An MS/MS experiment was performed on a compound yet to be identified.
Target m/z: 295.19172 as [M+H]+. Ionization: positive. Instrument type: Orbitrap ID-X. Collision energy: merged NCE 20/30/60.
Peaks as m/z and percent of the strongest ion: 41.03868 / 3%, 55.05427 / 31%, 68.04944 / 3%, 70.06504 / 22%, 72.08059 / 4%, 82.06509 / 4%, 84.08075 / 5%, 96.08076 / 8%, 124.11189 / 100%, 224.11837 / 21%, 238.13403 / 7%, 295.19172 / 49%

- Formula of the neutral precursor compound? C18H22N4
- Putative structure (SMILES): c1ccc(-c2cnc(NC3CCN(C4CC4)CC3)cn2)cc1
- Known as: N-(1-cyclopropylpiperidin-4-yl)-5-phenylpyrazin-2-amine
